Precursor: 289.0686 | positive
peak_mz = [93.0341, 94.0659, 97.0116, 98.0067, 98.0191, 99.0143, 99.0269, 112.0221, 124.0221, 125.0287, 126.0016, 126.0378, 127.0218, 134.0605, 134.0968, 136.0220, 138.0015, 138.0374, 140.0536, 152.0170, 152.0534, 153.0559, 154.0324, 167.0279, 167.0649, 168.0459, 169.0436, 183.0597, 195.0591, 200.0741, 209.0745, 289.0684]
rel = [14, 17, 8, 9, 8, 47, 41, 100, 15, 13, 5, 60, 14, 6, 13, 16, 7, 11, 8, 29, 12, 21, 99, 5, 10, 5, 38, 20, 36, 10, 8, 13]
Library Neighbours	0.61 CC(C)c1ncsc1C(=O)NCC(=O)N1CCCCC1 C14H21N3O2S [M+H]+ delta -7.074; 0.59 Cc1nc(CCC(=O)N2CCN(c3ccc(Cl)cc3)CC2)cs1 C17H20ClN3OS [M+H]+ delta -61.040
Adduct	[M+H]+
Formula	C11H16N2O3S2
Precursor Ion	C11H17N2O3S2+
Fragments	195.0591 C9H11N2OS+, 169.0436 C7H9N2OS+, 154.0324 C7H8NOS+, 126.0378 C6H8NS+, 112.0221 C5H6NS+
Rdbe	5
Name	5-(3-methanesulfonylazetidine-1-carbonyl)-4-(propan-2-yl)-1,3-thiazole
Smiles	CC(C)c1ncsc1C(=O)N1CC(S(C)(=O)=O)C1
Instrument	Bruker timsTOF Pro 2
Collision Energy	40 eV
